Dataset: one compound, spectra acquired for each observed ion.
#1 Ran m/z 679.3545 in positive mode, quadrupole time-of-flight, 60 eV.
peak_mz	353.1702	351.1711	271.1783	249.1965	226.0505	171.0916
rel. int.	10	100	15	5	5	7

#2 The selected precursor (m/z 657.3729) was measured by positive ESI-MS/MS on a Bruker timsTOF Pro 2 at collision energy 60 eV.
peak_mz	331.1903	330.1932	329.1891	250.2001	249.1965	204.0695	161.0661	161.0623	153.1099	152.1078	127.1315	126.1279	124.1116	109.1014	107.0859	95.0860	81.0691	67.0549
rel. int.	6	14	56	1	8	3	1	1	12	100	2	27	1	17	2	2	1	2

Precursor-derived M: 328.1826 from 679.3545 as [2M+Na]+; 328.1828 from 657.3729 as [2M+H]+.
What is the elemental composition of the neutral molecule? C16H28N2O3S. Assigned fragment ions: from the [2M+Na]+ precursor, 351.1711 C16H28N2NaO3S+; 271.1783 C15H24N2NaO+; 249.1965 C15H25N2O+; 226.0505 C8H13NNaO3S+. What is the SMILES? C(=O)(NC1CCCC(S(C)(=O)=O)C1)N1CC2CCCCC2C1.
